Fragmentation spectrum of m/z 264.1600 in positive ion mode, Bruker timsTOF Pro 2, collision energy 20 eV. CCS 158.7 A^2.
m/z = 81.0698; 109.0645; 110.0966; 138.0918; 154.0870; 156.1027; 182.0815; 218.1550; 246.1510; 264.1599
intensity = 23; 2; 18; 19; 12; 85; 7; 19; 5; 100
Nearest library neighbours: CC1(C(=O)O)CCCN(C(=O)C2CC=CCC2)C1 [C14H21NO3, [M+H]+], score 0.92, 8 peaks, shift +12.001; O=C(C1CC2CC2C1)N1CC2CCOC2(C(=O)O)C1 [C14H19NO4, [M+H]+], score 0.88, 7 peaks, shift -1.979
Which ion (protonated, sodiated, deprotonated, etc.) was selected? [M+H]+
Give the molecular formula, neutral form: C15H21NO3
Interpreted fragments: 246.1510 C15H20NO2+, 218.1550 C14H20NO+, 182.0815 C9H12NO3+, 156.1027 C8H14NO2+, 154.0870 C8H12NO2+, 138.0918 C8H12NO+, 110.0966 C7H12N+, 81.0698 C6H9+
functional_groups: carboxylic acid, amide, pyrrolidine
Translate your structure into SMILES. O=C(C1CC2CC2C1)N1CC2CCCC2(C(=O)O)C1
